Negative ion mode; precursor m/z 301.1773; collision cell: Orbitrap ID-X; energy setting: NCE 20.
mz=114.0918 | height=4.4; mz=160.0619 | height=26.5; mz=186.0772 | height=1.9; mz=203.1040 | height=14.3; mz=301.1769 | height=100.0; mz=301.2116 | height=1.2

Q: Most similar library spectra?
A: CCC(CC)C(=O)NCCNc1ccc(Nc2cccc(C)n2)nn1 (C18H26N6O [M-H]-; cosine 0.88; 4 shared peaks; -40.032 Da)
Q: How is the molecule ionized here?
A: [M-H]-
Q: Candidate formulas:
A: C10H22F4N6 (+1.2 ppm), C15H22N6O (-3.1 ppm), C17H31ClS (+3.6 ppm), C7H24ClFN10 (-4.0 ppm); 8 CHNOPSFCl formulas within 5 ppm
Q: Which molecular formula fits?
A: C15H22N6O
Q: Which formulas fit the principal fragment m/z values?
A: 203.1040 C9H11N6-, 160.0619 C7H6N5-, 114.0918 C6H12NO-
Q: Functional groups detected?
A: amide; pyrazole
Q: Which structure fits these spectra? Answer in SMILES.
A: CCC(CC)C(=O)NCCNc1ccc(-n2cccn2)nn1
